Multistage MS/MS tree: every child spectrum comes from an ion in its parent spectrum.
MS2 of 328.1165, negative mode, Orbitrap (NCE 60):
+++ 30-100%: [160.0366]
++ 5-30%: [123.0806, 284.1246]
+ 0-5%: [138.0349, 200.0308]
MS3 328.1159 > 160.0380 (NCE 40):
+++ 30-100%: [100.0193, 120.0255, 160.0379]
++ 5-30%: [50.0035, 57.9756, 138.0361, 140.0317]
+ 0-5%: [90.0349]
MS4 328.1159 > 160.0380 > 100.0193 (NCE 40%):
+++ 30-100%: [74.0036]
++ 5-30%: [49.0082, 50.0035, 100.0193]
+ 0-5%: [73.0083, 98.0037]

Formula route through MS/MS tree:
C16H17F3NO3- -(C9H12O3)-> C7H5F3N- -(F3H3)-> C7H2N-
Question: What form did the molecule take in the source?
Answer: [M-H]-
Question: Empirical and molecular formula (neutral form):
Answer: C16H18F3NO3
Question: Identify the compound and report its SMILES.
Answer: O=C(O)CC1(CC(=O)Nc2ccc(C(F)(F)F)cc2)CCCC1
